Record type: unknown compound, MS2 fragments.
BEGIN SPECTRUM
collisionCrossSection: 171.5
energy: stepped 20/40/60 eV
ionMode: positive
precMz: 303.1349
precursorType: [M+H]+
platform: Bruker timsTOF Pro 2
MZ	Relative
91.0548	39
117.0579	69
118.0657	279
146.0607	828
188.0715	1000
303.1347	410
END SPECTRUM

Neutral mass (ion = [M+H]+): 303.1349 - 1.0073 = 302.1276 Da.
40 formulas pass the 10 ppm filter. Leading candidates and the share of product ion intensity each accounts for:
C16H18N2O4 +3.2 ppm, 100%
C10H19N6O3P +6.6 ppm, 100%
C9H15FN8O3 +8.3 ppm, 100%
Coverage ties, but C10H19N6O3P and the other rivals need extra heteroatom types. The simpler C16H18N2O4 is right (+3.2 ppm; RDBE 9).
What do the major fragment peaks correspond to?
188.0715 C11H10NO2+, loss of C5H9NO2
146.0607 C9H8NO+, loss of C7H11NO3
118.0657 C8H8N+, loss of C8H11NO4
117.0579 C8H7N+, loss of C8H12NO4
91.0548 C7H7+, loss of C9H12N2O4; benzyl/tropylium
Which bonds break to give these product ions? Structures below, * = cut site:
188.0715 *C(=O)c1ccc2c(c1)CCN2C(C)=O
118.0657 *c1ccc2c(c1)CCN2*
117.0579 *c1ccc2c(c1)CCN2*
Hence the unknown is CC(=O)N1CCc2cc(C(=O)N3CCC(C(=O)O)C3)ccc21, corresponding to C16H18N2O4.
